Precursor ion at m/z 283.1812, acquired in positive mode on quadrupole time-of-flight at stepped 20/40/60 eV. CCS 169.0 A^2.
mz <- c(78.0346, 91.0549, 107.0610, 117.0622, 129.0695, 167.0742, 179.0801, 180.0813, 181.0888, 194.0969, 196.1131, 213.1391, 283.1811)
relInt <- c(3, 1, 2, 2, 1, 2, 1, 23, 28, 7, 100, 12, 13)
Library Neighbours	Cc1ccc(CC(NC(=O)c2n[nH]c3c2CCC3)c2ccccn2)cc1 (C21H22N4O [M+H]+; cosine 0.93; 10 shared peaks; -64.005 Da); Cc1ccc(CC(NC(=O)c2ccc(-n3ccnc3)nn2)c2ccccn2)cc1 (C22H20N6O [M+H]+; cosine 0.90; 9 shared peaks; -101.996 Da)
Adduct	[M+H]+
Formula	C18H22N2O
Precursor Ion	C18H23N2O+
Rdbe	9
Smiles	CCCC(=O)NC(Cc1ccc(C)cc1)c1ccccn1
